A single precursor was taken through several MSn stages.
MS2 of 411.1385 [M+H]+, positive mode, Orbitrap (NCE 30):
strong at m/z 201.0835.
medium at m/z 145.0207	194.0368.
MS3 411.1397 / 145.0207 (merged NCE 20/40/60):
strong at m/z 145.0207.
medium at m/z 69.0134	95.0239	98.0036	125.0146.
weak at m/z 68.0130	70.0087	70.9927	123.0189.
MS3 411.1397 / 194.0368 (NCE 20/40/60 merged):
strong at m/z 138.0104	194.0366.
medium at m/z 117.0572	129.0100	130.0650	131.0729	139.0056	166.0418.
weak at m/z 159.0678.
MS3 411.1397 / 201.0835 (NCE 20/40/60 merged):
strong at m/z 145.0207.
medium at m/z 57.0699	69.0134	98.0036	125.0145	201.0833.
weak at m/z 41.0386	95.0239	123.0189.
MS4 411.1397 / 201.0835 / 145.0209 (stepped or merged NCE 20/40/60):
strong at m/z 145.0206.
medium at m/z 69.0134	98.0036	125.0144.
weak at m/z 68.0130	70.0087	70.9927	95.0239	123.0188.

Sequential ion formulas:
C19H22ClF2N4O2+, minus C14H19ClN2O gives C5H3F2N2O+
C19H22ClF2N4O2+, minus C9H13F2N3O gives C10H9ClNO+
C19H22ClF2N4O2+, minus C10H11ClN2O gives C9H11F2N2O+, minus C4H8 gives C5H3F2N2O+
FORMULA	C19H21ClF2N4O2
SMILES	N(C(=O)c1cnn(CC(C)C)c1C(F)F)C1CCN(c2ccc(Cl)cc2)C1=O
